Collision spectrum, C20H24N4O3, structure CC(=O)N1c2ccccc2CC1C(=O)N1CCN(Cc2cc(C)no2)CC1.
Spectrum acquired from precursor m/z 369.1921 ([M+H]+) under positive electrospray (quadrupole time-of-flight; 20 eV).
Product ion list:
118.066 391 C8H8N+
160.076 999 C10H10NO+
182.129 153 C9H16N3O+
188.071 812 C11H10NO2+
327.182 84 C18H23N4O2+
369.193 202 C20H25N4O3+
CCS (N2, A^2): 186.8
